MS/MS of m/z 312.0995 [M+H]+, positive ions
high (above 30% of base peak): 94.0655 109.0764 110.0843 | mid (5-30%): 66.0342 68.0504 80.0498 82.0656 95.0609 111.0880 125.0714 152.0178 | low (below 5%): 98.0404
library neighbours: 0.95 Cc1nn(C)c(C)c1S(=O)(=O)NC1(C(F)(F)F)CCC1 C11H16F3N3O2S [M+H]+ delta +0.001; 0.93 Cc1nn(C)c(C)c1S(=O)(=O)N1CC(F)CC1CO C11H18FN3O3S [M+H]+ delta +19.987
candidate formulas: C8H17F4N3O3S (-1.5 ppm), C11H16F3N3O2S (+2.2 ppm), C16H14ClN5 (-5.0 ppm), C13H14F5NO2 (-7.2 ppm), C10H18FN3O5S (-9.3 ppm); 48 CHNOPSFCl formulas within 10 ppm
formula: C11H16F3N3O2S
fragments: 110.0843 C6H10N2+; 109.0764 C6H9N2+; 95.0609 C5H7N2+; 94.0655 C6H8N+; 66.0342 C4H4N+
rdbe: 4
groups: sulfonamide, pyrrolidine, pyrazole, trifluoromethyl
smiles: Cc1nn(C)c(C)c1S(=O)(=O)N1CCCC1C(F)(F)F
instrument: Bruker timsTOF Pro 2
collision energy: 60 eV
ccs: 159.3
